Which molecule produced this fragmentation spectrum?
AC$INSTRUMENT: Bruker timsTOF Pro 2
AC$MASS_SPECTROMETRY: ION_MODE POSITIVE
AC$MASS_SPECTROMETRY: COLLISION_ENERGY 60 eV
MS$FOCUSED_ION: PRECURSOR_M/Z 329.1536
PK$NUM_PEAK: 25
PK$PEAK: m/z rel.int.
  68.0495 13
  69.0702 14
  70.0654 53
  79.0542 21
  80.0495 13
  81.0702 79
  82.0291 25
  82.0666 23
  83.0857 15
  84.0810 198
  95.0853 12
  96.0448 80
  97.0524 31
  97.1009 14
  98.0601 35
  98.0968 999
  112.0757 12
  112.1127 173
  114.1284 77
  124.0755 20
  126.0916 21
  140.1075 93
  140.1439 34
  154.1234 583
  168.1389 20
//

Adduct [M+H]+ -> M = 329.1536 - 1.0073 = 328.1463 Da
Taking C15H24N2O4S from the 50 candidates at 10 ppm (+2.0 ppm error, RDBE 5).
Product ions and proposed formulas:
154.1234 C9H16NO+, loss of C6H9NO3S
140.1075 C8H14NO+, loss of C7H11NO3S
114.1284 C7H16N+, loss of C8H9NO4S
112.1127 C7H14N+, loss of C8H11NO4S
98.0968 C6H12N+, loss of C9H13NO4S
96.0448 C5H6NO+, loss of C10H19NO3S
84.0810 C5H10N+, loss of C10H15NO4S; tetrahydropyridinium (piperidine type)
81.0702 C6H9+, loss of C9H16N2O4S
70.0654 C4H8N+, loss of C11H17NO4S
Substructure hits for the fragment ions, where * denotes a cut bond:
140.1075 *C(=O)N1CC(C)CC(C)C1
114.1284 *N1CC(C)CC(C)C1
112.1127 *N1CC(C)CC(C)C1
96.0448 *Cc1cc(C)on1
The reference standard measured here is 1-(3,5-dimethylpiperidin-1-yl)-2-[(5-methyl-1,2-oxazol-3-yl)methanesulfonyl]propan-1-one, C15H24N2O4S, Cc1cc(CS(=O)(=O)C(C)C(=O)N2CC(C)CC(C)C2)no1.
